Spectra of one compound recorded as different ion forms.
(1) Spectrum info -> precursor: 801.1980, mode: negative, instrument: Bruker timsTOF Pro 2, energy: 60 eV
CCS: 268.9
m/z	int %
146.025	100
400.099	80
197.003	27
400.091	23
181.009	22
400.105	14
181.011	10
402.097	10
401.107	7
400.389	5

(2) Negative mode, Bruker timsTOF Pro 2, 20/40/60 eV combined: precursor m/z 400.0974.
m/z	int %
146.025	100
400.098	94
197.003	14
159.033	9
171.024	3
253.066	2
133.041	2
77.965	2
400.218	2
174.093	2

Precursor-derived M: 401.1026 from 801.1980 as [2M-H]-; 401.1047 from 400.0974 as [M-H]-.
1. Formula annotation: C19H19N3O5S
2. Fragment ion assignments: from the [M-H]- precursor, 197.003 C7H5N2O3S-, 146.025 C8H4NO2-
3. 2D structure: c1cc(NC(=O)C(C(C)C)N2C(=O)c3ccccc3C2=O)ccc1S(N)(=O)=O
